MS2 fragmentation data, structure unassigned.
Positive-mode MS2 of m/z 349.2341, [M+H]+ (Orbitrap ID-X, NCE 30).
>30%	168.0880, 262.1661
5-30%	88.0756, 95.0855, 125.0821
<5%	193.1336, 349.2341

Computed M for [M+H]+: 349.2341 - 1.0073 = 348.2268
Even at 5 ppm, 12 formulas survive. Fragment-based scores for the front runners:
C17H36N2OS2 -0.2 ppm, 93%
C12H29ClN10 +0.9 ppm, 97%
C17H28N6O2 -1.6 ppm, 100%
C12H28F4N6O +2.2 ppm, 63%
C16H32N2O6 +2.3 ppm, 66%
Unlike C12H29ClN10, C17H28N6O2 can explain m/z 88.0756, namely as C4H10NO+.
The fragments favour C17H28N6O2 (-1.6 ppm; RDBE 7).
Fragment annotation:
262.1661 C13H20N5O+, loss of morpholine (C4H9NO)
168.0880 C6H10N5O+, loss of C11H19NO
125.0821 C5H9N4+, loss of C12H20N2O2
95.0855 C7H11+, loss of C10H18N6O2
88.0756 C4H10NO+, loss of C13H19N5O
Fragmentation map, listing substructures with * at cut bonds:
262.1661 *C1(CNC(=O)N2CCn3cnnc3C2)CCCCC1
168.0880 *NC(=O)N1CCn2cnnc2C1
125.0821 *N1CCn2cnnc2C1
95.0855 *CC1(*)CCCCC1
Assigned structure O=C(NCC1(N2CCOCC2)CCCCC1)N1CCn2cnnc2C1; molecular formula C17H28N6O2.
